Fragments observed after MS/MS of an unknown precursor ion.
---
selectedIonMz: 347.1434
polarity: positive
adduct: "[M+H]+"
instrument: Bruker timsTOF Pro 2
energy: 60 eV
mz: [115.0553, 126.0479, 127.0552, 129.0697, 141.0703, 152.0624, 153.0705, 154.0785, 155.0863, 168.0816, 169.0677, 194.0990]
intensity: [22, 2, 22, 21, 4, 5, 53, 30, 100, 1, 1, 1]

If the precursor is [M+H]+, then M = 347.1434 - 1.0073 = 346.1361 Da.
Mass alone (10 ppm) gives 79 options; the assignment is C18H22N2O3S, error +2.9 ppm, RDBE 9.
Fragment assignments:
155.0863 C12H11+, loss of C6H12N2O3S
154.0785 C12H10+, loss of C6H13N2O3S
153.0705 C12H9+, loss of C6H14N2O3S
152.0624 C12H8+, loss of C6H15N2O3S
141.0703 C11H9+, loss of C7H14N2O3S
129.0697 C10H9+, loss of C8H14N2O3S
127.0552 C10H7+, loss of C8H16N2O3S
Matched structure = 3-(1,1-dioxo-1lambda6-thiolan-3-yl)-1-methyl-1-[2-(naphthalen-1-yl)ethyl]urea, C18H22N2O3S, CN(CCc1cccc2ccccc12)C(=O)NC1CCS(=O)(=O)C1
